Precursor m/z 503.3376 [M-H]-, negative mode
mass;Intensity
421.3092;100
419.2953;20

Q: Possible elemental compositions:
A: C30H48O6 (-0.4 ppm), C26H45ClN8 (-1.4 ppm), C24H49N4O5P (+1.6 ppm), C29H43F3N4 (+1.8 ppm); 38 CHNOPSFCl formulas within 5 ppm
Q: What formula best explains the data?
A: C30H48O6
Q: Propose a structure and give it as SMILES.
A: CC1CCC2(C(=O)O)CCC3(C)C(=CCC4C5(C)C(O)C(O)C(O)C(C)(C)C5CCC43C)C2C1(C)O
Q: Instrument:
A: Orbitrap ID-X
Q: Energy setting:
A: NCE 60%
